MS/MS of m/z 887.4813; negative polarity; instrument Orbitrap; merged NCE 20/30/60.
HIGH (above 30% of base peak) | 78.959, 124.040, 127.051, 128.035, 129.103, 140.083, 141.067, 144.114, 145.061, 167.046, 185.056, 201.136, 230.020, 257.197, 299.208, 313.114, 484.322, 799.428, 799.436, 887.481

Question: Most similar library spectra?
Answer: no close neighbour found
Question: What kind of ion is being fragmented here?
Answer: [M-H]-
Question: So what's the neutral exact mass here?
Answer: 888.4916
Question: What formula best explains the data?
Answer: C38H68N10O14
Question: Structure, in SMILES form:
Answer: CC(=O)NC(CC(C)C)C(=O)NC(CCCCN)C(=O)NC(CCCCN)C(=O)NC(C(=O)NC(CCC(=O)O)C(=O)NC(C(=O)NC(CCC(N)=O)C(=O)O)C(C)O)C(C)O
